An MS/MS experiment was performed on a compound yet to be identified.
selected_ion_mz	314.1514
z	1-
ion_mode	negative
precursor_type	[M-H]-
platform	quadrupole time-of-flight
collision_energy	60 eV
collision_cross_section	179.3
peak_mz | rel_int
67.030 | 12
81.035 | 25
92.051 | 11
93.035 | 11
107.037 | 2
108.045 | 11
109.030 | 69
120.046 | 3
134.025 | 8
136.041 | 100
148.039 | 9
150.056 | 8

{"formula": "C17H21N3O3", "smiles": "N(Cc1ccc(OC)c(OC2CCCC2)c1)C(=O)c1cn[nH]c1"}
